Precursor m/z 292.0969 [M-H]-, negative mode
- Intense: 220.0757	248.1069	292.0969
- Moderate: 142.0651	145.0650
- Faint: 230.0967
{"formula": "C18H15NO3", "class": "Oxazoles", "smiles": "O=C(O)CCc1nc(-c2ccccc2)c(-c2ccccc2)o1", "name": "oxaprozin", "instrument": "Orbitrap ID-X", "collision_energy": "20% (normalized)"}
